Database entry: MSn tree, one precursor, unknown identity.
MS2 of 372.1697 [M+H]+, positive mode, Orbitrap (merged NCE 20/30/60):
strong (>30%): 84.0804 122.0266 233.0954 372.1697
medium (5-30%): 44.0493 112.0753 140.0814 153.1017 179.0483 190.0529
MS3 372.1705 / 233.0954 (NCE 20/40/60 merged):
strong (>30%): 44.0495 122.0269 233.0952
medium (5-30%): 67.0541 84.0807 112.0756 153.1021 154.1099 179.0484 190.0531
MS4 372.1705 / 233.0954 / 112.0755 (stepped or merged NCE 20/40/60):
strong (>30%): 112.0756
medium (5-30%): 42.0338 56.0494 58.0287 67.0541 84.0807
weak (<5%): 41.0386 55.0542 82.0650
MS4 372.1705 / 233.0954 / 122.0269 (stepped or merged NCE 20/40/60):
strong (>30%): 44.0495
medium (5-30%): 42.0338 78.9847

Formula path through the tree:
C15H26N5O4S+, minus C6H9N3O gives C9H17N2O3S+, minus C3H7NO2S gives C6H10NO+
C15H26N5O4S+, minus C6H9N3O gives C9H17N2O3S+, minus C6H9NO gives C3H8NO2S+
Formula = C15H25N5O4S
Smiles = CN(C)c1nccnc1OC1CCCN(C(=O)CN(C)S(C)(=O)=O)C1
